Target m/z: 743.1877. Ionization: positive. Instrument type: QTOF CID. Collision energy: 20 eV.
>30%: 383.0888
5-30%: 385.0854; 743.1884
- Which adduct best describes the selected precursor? [2M+Na]+
- Monoisotopic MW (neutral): 360.0989
- Chemical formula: C17H17ClN4O3
